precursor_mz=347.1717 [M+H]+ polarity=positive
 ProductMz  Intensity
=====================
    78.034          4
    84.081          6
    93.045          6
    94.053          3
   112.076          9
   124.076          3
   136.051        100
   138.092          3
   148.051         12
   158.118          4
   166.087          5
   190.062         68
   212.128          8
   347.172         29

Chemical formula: C17H22N4O4
Annotate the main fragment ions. 212.128 C11H18NO3+, 190.062 C9H8N3O2+, 148.051 C7H6N3O+, 136.051 C6H6N3O+, 112.076 C6H10NO+
Hallmark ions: 84.081 = tetrahydropyridinium (piperidine type)
Candidate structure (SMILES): C(CC(=O)N1CCCC(C(=O)OCC)C1)n1nc2ccccn2c1=O
Which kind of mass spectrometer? Bruker timsTOF Pro 2
Energy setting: 20/40/60 eV combined
CCS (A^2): 180.7
